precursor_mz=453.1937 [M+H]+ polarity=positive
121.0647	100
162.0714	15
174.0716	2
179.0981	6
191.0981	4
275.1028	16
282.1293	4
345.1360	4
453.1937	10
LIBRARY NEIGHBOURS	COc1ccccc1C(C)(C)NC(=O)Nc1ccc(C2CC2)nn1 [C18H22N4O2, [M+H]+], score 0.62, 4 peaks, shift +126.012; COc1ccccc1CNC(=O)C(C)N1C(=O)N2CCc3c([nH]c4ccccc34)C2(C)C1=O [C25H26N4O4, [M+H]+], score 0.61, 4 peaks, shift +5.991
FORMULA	C24H25FN4O4
FRAGMENTS	345.1360 C17H18FN4O3+, 275.1028 C14H15N2O4+, 179.0981 C10H12FN2+, 162.0714 C10H9FN+, 121.0647 C8H9O+
SMILES	COc1ccccc1CN1C(=O)NC(CCC(=O)NCCc2c[nH]c3ccc(F)cc23)C1=O
INSTRUMENT	Orbitrap ID-X
COLLISION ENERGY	NCE 20
